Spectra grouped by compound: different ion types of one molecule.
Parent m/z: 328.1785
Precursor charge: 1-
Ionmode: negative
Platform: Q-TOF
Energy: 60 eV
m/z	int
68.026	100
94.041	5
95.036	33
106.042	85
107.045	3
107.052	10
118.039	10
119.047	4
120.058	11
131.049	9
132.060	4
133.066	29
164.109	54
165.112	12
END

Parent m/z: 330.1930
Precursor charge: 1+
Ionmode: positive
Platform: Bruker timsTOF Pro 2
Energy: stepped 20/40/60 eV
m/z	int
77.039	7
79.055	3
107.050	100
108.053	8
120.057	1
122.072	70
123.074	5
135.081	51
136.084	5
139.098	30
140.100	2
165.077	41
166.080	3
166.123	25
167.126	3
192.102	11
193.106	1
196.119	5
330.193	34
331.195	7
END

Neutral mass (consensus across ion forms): 329.1858 from 328.1785 as [M-H]-, 329.1857 from 330.1930 as [M+H]+
Q: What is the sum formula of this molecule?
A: C17H23N5O2
Q: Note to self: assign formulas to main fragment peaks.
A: from the [M+H]+ precursor, 165.077 C7H9N4O+; 139.098 C6H11N4+; 135.081 C9H11O+; 122.072 C6H8N3+; 107.050 C7H7O+
Q: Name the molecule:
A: 1-[1-(4-hydroxyphenyl)propan-2-yl]-1-methyl-3-{5H,6H,7H,8H-[1,2,4]triazolo[1,5-a]pyridin-8-yl}urea
Q: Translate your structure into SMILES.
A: CC(Cc1ccc(O)cc1)N(C)C(=O)NC1CCCn2ncnc21
